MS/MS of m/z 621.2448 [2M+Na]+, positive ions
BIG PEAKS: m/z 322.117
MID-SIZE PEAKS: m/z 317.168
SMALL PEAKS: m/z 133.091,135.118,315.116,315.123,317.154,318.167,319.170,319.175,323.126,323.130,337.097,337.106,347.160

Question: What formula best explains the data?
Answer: C16H17N3O3
Question: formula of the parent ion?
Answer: C32H34N6NaO6+
Question: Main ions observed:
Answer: 322.117 C16H17N3NaO3+
Question: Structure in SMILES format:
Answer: CC1Cc2ccccc2N1C(=O)Cn1ccc(=O)n(C)c1=O
Question: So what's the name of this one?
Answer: 3-methyl-1-[2-(2-methyl-2,3-dihydro-1H-indol-1-yl)-2-oxoethyl]-1,2,3,4-tetrahydropyrimidine-2,4-dione
Question: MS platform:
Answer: Bruker timsTOF Pro 2
Question: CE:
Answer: 20/40/60 eV combined
Question: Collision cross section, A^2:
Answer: 239.3
